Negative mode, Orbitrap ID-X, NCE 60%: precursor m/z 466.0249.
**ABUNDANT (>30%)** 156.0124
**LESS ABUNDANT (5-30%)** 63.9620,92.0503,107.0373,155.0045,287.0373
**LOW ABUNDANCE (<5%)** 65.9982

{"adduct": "[M-H]-", "neutral_mass": "467.0318", "precursor_ion": "C20H12ClF3N3O3S-", "fragments": "156.0124 C6H6NO2S-; 92.0503 C6H6N-; 63.9620 O2S-", "formula": "C20H13ClF3N3O3S", "rdbe": "14", "groups": "aniline nitrogen; nitrile; sulfonamide; benzene ring; trifluoromethyl; aryl chloride", "smiles": "N#Cc1cc(NS(=O)(=O)c2ccc(N)cc2)ccc1Oc1ccc(Cl)c(C(F)(F)F)c1", "name": "Lp-PLA2-IN-3"}
